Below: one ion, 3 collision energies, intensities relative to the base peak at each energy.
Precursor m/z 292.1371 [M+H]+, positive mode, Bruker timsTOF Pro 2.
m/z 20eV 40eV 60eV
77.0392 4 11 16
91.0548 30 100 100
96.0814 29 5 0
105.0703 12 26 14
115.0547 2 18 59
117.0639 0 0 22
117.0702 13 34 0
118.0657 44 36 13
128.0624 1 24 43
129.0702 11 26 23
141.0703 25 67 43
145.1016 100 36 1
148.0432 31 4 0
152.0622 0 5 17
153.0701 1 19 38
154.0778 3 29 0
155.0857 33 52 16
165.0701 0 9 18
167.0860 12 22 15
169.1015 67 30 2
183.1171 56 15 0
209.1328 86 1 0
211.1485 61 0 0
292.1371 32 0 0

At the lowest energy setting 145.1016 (C11H13+) is the base peak; at the highest, 91.0548 (C7H7+) is.
FRAGMENTS	148.0432 C5H10NO2S+; 145.1016 C11H13+; 141.0703 C11H9+; 129.0702 C10H9+; 128.0624 C10H8+; 118.0657 C8H8N+; 117.0702 C9H9+; 115.0547 C9H7+
FORMULA	C16H21NO2S
SMILES	C#CCCCS(=O)(=O)N1CC(C)(C)C1c1ccccc1
NAME	3,3-dimethyl-1-(pent-4-yne-1-sulfonyl)-2-phenylazetidine
